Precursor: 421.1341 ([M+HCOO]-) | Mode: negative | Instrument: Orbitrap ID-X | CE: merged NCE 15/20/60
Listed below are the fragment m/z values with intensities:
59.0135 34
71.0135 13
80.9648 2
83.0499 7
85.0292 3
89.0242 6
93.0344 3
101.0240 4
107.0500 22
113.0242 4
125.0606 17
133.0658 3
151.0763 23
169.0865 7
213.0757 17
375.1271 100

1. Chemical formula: C16H24O10
2. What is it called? Mussaenosidic acid
3. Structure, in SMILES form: CC1(O)CCC2C(C(=O)O)=COC(OC3OC(CO)C(O)C(O)C3O)C21
